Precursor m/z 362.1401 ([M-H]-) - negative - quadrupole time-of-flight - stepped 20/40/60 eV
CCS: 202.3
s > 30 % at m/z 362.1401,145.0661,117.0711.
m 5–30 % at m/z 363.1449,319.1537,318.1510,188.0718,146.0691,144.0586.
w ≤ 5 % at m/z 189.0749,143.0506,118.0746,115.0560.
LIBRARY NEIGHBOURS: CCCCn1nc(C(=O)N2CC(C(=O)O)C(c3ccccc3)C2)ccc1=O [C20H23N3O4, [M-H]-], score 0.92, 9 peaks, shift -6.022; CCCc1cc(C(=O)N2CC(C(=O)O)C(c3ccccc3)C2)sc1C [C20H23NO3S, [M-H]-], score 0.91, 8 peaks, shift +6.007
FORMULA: C22H21NO4
FRAGMENTS: 318.1510 C21H20NO2-; 188.0718 C11H10NO2-; 145.0661 C10H9O-; 144.0586 C10H8O-; 117.0711 C9H9-
SMILES: Cc1cc2cc(C(=O)N3CC(C(=O)O)C(c4ccccc4)C3)oc2cc1C
